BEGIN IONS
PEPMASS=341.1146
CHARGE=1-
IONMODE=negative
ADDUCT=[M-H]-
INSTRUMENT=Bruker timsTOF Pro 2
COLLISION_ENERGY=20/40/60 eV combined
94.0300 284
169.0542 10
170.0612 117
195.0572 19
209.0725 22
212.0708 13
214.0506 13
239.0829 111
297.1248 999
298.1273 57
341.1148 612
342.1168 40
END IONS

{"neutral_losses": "CO2 (carbon dioxide) to 297.1248", "formula": "C18H18N2O5", "smiles": "O=C(O)CC1COCCN1C(=O)c1ccc(Oc2cccnc2)cc1"}
